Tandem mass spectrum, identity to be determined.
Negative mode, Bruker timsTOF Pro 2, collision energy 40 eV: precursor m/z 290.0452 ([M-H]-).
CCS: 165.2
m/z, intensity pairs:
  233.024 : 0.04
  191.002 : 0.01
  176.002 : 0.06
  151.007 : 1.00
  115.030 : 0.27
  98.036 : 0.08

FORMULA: C12H10ClN5O2
SMILES: Cn1ncn(CC(=O)Nc2ccc(C#N)c(Cl)c2)c1=O
NAME: N-(3-chloro-4-cyanophenyl)-2-(1-methyl-5-oxo-4,5-dihydro-1H-1,2,4-triazol-4-yl)acetamide
